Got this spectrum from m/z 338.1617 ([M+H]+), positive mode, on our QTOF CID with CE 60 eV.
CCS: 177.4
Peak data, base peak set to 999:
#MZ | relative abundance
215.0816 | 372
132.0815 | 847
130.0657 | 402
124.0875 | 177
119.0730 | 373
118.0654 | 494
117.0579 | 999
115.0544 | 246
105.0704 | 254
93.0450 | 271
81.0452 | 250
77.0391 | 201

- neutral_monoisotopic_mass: 337.1539
- Precursor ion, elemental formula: C18H20N5O2+
- Main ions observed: 215.0816 C12H11N2O2+; 124.0875 C6H10N3+; 105.0704 C8H9+; 93.0450 C5H5N2+; 81.0452 C4H5N2+; 77.0391 C6H5+
- Formula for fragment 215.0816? C12H11N2O2+
- What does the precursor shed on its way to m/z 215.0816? C6H9N3
- Characteristic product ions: 77.0391 = phenyl
- Give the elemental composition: C18H19N5O2
- How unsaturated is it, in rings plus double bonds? 12
- Which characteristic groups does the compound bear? amide; benzene ring; pyrazole
- SMILES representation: CCc1ccccc1-n1cc(O)c(C(=O)N(C)Cc2cnccn2)n1
